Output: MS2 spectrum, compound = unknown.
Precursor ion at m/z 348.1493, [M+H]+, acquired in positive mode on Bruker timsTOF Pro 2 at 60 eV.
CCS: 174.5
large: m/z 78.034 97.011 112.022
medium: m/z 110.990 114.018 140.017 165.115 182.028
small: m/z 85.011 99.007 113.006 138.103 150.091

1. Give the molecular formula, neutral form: C16H21N5O2S
2. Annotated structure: CC(=O)NCc1ccc(C(=O)N2CCn3c(nnc3C(C)C)C2)s1
